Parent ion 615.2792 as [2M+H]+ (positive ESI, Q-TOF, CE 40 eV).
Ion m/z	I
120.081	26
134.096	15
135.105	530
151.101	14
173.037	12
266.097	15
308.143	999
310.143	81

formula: C15H21N3O2S
groups: aniline nitrogen, sulfonamide, benzene ring, imidazole
smiles: c1(NS(=O)(=O)c2cn(C(C)C)cn2)c(C)cccc1CC
name: N-(2-ethyl-6-methylphenyl)-1-(propan-2-yl)-1H-imidazole-4-sulfonamide
